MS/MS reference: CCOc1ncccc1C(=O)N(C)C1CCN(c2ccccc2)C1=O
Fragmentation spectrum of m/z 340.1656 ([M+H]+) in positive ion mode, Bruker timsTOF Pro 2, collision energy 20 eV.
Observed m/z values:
strong (>30%): 150.056 [C8H8NO2+] 191.118 [C11H15N2O+]
medium (5-30%): 122.024 [C6H4NO2+] 312.135 [C17H18N3O3+] 340.167 [C19H22N3O3+]
CCS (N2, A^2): 181.6
